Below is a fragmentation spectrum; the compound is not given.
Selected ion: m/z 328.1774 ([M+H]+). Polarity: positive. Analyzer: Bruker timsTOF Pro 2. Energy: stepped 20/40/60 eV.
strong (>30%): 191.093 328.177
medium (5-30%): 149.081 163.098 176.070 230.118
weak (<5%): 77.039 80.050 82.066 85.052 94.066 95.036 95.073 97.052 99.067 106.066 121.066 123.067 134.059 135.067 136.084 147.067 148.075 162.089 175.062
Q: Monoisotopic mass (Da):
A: 327.1695
Q: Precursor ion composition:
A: C17H22N5O2+
Q: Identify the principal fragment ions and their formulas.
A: 191.093 C9H11N4O+; 163.098 C8H11N4+; 149.081 C7H9N4+
Q: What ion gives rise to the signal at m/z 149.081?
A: C7H9N4+
Q: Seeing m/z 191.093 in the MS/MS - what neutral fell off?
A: C8H11NO
Q: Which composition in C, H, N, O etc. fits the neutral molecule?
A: C17H21N5O2
Q: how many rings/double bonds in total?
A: 10
Q: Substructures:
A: amide, aniline nitrogen, benzene ring
Q: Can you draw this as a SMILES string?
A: CC1=C(C(=O)NCCOc2ccccc2)C(C)n2ncnc2N1C
Q: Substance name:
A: 4,5,7-trimethyl-N-(2-phenoxyethyl)-4H,7H-[1,2,4]triazolo[1,5-a]pyrimidine-6-carboxamide
